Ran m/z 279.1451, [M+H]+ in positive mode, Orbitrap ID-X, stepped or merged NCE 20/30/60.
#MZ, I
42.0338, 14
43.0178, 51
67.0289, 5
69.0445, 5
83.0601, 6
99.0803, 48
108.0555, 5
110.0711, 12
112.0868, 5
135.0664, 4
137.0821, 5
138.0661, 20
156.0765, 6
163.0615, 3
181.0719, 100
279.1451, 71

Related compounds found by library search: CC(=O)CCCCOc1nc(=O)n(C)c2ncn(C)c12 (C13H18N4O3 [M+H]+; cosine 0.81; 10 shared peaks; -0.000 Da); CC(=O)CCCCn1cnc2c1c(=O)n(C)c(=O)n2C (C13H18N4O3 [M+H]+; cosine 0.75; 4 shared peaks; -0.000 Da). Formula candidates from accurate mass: C13H18N4O3 (-0.2 ppm), C11H20F2N4S (+0.5 ppm), C10H19FN4O4 (-4.3 ppm), C8H18F4N4O2 (+4.4 ppm); 7 CHNOPSFCl formulas within 5 ppm. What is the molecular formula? C13H18N4O3. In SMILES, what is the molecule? CC(=O)CCCCn1c(=O)c2c(ncn2C)n(C)c1=O. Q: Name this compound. pentoxifylline.
